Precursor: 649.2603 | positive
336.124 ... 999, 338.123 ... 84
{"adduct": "[2M+Na]+", "formula": "C15H23NO4S", "rdbe": "5", "instrument": "Bruker timsTOF Pro 2", "collision_energy": "40 eV", "ccs": "256.3"}
